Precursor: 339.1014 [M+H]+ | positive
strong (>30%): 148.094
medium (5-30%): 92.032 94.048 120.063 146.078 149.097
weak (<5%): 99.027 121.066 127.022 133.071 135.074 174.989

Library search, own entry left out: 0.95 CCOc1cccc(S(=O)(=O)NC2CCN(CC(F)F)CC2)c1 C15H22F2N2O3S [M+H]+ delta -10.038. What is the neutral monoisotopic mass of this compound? 338.0934. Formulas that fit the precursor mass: C14H24FO2PS2 (+0.6 ppm), C13H20F2N2O2S2 (+2.1 ppm), C12H22ClF3O3S (+3.2 ppm), C14H19N4O2PS (-7.4 ppm), C11H14N8O3S (+9.4 ppm); 93 CHNOPSFCl formulas within 10 ppm. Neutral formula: C13H20F2N2O2S2. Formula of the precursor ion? C13H21F2N2O2S2+. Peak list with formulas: 148.094 C7H12F2N+; 146.078 C7H10F2N+; 135.074 C5H9F2N2+; 120.063 C5H8F2N+; 94.048 C3H6F2N+; 92.032 C3H4F2N+. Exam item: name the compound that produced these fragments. N-[1-(2,2-difluoroethyl)piperidin-4-yl]-4,5-dimethylthiophene-2-sulfonamide. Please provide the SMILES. Cc1cc(S(=O)(=O)NC2CCN(CC(F)F)CC2)sc1C. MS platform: Bruker timsTOF Pro 2. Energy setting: 40 eV. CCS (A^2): 174.2.
